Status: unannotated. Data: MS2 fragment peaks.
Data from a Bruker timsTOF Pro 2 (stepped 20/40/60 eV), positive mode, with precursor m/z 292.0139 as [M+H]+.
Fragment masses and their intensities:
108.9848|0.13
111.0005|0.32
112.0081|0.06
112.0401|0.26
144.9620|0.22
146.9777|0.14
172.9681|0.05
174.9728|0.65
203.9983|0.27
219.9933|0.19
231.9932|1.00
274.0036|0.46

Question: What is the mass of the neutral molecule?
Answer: 291.0065
Question: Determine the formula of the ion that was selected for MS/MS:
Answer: C11H12Cl2NO4+
Question: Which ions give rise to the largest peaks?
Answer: 274.0036 C11H10Cl2NO3+, 231.9932 C9H8Cl2NO2+, 174.9728 C7H5Cl2O+
Question: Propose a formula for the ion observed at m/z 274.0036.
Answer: C11H10Cl2NO3+
Question: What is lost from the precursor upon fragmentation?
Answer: H2O (water) to 274.0036, C2H4O2 (acetic acid) to 231.9932
Question: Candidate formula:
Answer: C11H11Cl2NO4
Question: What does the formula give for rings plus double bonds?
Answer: 6
Question: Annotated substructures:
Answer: carboxylic acid; amide; benzene ring; aryl chloride
Question: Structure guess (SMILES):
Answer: O=C(O)CCNC(=O)COc1ccc(Cl)cc1Cl
Question: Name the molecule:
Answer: 3-[2-(2,4-dichlorophenoxy)acetamido]propanoic acid
